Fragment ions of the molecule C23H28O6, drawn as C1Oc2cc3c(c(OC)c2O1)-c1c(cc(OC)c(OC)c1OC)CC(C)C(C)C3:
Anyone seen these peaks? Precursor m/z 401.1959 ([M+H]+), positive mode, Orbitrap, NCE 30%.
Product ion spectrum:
# mz,Relative,label
137.059,47,
233.117,56,C14H17O3+
234.126,44,C14H18O3+
242.094,85,C15H14O3+
258.088,41,C15H14O4+
270.089,101,C16H14O4+
273.112,120,C16H17O4+
300.099,999,C17H16O5+
301.108,414,C17H17O5+
316.095,59,C17H16O6+
331.118,263,C18H19O6+
340.167,60,C21H24O4+
370.179,88,C22H26O5+
371.185,53,C22H27O5+
386.173,151,C22H26O6+
401.196,145,C23H29O6+
